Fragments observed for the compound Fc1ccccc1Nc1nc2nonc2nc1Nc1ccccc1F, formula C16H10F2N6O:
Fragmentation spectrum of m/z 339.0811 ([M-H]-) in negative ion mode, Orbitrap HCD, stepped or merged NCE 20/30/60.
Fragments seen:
# +++ (>30%)
66.009 158.036 339.080
# ++ (5-30%)
41.998 135.036 142.041 187.042 289.077 299.068 319.074
# + (<5%)
110.041 257.071 267.069 274.073
